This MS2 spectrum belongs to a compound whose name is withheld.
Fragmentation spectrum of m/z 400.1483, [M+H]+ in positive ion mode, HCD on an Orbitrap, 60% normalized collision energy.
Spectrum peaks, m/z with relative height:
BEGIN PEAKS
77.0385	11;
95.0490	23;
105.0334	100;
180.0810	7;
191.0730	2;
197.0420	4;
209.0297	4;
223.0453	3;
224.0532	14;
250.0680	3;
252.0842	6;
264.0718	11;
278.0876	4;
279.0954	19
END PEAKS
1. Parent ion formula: C24H22N3OS+
2. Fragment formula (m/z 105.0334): C7H5O+
3. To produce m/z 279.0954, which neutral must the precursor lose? C7H7NO
4. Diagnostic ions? 105.0334 = benzoyl, 77.0385 = phenyl
5. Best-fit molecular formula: C24H21N3OS
6. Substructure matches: amide, benzene ring, pyridine, thiazole
7. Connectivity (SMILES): CCc1nc(-c2cccc(C)c2)c(-c2ccnc(NC(=O)c3ccccc3)c2)s1
